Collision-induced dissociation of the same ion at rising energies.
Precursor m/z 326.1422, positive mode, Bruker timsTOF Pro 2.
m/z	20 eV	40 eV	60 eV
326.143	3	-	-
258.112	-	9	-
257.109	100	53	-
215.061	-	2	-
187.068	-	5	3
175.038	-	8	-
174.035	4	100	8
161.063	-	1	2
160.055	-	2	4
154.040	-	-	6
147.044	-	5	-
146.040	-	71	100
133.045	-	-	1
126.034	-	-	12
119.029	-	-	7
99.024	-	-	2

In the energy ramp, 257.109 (C15H14FN2O+) starts as the base peak and 146.040 (C9H5FN+) ends as it.
ADDUCT	[M+H]+
FORMULA	C17H16FN5O
SMILES	O=C(c1cnc2ccc(F)cc2c1)N1CCCC1Cn1ccnn1
